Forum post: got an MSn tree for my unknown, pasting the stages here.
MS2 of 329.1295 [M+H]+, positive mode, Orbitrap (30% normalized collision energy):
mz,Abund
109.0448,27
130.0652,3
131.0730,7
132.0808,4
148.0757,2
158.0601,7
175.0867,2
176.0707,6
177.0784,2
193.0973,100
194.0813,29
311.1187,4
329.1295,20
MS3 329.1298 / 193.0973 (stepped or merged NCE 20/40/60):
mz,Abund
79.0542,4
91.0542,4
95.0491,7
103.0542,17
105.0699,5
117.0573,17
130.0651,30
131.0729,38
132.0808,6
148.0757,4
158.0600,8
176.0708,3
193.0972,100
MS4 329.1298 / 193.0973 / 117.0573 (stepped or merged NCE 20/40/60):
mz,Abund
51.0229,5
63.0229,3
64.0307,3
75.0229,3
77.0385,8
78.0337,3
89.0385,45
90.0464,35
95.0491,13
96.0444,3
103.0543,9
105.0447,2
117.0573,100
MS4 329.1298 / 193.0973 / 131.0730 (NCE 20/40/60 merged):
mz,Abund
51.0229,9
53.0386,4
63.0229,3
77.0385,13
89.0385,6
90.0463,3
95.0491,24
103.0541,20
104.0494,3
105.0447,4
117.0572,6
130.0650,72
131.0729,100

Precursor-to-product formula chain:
C18H18FN2O3+, minus C8H5FO gives C10H13N2O2+, minus C2H6NO2 gives C8H7N+
C18H18FN2O3+, minus C8H5FO gives C10H13N2O2+, minus CH4NO2 gives C9H9N+
- Anyone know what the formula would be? C18H17FN2O3
- Report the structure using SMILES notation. O=C(Cc1ccc(F)cc1)NCc1ccc(C(=O)O)c(C2CC2)n1
